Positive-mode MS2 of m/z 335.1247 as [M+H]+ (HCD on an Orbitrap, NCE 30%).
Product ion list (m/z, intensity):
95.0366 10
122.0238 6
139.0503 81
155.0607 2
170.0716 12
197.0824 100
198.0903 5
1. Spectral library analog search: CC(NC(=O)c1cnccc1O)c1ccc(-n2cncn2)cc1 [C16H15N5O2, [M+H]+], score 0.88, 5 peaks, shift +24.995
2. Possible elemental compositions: C17H14N6O2 (-1.2 ppm), C15H24FO3PS (+1.9 ppm), C11H20Cl2N8 (-4.1 ppm), C8H23ClN6O4S (-4.7 ppm), C10H19FN8S2 (+4.8 ppm); 40 CHNOPSFCl formulas within 5 ppm
3. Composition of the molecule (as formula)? C17H14N6O2
4. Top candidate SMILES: Cn1nc(-c2ccccc2)c2c(NC(=O)c3cncc(O)c3)[nH]nc21
